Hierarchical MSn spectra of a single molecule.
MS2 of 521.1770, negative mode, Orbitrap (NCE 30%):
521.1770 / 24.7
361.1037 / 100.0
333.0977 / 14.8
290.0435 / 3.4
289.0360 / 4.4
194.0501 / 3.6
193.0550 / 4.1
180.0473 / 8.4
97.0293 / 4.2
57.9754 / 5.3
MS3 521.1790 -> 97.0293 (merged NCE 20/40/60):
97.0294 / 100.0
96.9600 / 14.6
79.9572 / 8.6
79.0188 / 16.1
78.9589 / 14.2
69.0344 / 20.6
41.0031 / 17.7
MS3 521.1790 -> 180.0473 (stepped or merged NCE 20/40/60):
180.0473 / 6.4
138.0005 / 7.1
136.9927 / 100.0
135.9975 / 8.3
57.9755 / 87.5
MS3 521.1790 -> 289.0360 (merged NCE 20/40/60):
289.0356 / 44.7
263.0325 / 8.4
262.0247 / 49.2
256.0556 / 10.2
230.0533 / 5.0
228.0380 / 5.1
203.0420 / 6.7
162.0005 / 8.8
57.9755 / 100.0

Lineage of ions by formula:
C23H27F2N6O4S- -(C18H22F2N6O2S)-> C5H5O2-
adduct	[M-H]-
formula	C23H28F2N6O4S
class	Organoheterocyclic compounds / Triazolopyrimidines
smiles	CCCSc1nc(NC2CC2c2ccc(F)c(F)c2)c2nnn(C3CC(OCCO)C(O)C3O)c2n1
name	Ticagrelor
